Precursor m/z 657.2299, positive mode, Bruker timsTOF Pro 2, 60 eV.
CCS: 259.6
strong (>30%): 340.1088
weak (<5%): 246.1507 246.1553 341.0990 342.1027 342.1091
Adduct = [2M+Na]+
Formula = C16H19N3O2S
Precursor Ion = C32H38N6NaO4S2+
Fragments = 340.1088 C16H19N3NaO2S+
